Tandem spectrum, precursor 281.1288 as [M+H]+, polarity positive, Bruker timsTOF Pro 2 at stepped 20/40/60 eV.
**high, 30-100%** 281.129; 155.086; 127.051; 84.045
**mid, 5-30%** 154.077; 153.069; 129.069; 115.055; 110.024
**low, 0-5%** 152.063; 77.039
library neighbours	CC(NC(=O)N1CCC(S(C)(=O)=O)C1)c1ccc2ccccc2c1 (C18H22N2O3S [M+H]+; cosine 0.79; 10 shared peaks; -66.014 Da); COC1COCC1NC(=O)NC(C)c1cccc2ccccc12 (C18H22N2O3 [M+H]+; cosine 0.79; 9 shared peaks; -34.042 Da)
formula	C17H16N2O2
fragments	155.086 C12H11+, 154.077 C12H10+, 153.069 C12H9+, 127.051 C5H7N2O2+, 84.045 C4H6NO+
smiles	Cc1ncoc1C(=O)NC(C)c1ccc2ccccc2c1
